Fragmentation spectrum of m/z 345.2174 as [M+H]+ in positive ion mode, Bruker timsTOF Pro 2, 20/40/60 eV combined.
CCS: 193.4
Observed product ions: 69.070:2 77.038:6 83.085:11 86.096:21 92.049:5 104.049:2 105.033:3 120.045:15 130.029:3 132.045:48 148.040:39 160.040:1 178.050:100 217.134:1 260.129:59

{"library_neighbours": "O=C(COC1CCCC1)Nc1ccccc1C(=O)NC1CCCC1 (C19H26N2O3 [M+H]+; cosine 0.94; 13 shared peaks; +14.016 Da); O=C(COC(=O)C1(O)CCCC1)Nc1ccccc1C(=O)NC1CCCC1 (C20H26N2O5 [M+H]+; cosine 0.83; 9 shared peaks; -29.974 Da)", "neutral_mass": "344.2100", "candidate_formulas": "C20H28N2O3 (+0.4 ppm), C17H32ClF3O (+2.2 ppm), C14H29N6O2P (+3.4 ppm); 26 CHNOPSFCl formulas within 10 ppm", "formula": "C20H28N2O3", "diagnostic_ions": "105.033 = benzoyl; 77.038 = phenyl", "groups": "amide, benzene ring", "smiles": "O=C(COC1CCCCC1)Nc1ccccc1C(=O)NC1CCCC1", "name": "2-[2-(cyclohexyloxy)acetamido]-N-cyclopentylbenzamide"}
